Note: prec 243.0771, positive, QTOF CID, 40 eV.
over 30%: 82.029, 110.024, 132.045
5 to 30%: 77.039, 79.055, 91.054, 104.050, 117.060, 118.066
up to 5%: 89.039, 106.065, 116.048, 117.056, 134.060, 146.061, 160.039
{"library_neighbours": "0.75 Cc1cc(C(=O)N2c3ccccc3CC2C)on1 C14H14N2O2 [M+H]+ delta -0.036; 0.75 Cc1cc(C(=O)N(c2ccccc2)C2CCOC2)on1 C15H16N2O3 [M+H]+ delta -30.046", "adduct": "[M+H-H2O]+", "candidate_formulas": "C6H18ClN4O3P (-0.4 ppm), C10H13FN2O5 (-1.8 ppm), C13H12N2O4 (+2.6 ppm), C10H16ClF3O2 (+5.0 ppm), C8H12F4N2O3 (+7.6 ppm); 28 CHNOPSFCl formulas within 10 ppm", "formula": "C13H12N2O4", "fragments": "132.045 C8H6NO+; 110.024 C5H4NO2+; 82.029 C4H4NO+", "groups": "carboxylic acid; amide; benzene ring", "smiles": "Cc1cc(C(=O)Nc2ccc(C)c(C(=O)O)c2)on1"}
